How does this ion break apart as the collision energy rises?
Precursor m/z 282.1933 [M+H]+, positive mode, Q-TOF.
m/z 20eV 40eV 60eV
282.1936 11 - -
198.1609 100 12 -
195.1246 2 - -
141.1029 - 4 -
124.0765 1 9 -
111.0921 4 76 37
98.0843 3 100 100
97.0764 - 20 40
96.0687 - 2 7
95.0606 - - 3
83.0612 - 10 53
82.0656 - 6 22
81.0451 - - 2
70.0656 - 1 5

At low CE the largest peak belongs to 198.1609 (C10H20N3O+); by high CE, 98.0843 (C5H10N2+) is largest.
For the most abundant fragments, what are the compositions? 198.1609 C10H20N3O+; 111.0921 C6H11N2+; 98.0843 C5H10N2+; 97.0764 C5H9N2+; 83.0612 C4H7N2+; 82.0656 C5H8N+
Which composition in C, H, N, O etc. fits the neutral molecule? C13H23N5O2
Annotation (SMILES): CCCNC(=O)CN1CCN(Cc2nnc(C)o2)CC1
